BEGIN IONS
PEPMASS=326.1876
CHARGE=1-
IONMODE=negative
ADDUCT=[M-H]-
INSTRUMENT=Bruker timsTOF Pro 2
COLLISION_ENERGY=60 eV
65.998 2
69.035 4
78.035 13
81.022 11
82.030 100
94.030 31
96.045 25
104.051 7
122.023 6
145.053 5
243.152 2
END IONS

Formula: C19H25N3O2. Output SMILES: Cc1cc(CC(=O)Nc2ccc(CN3CCCC(C)C3)cc2)no1.
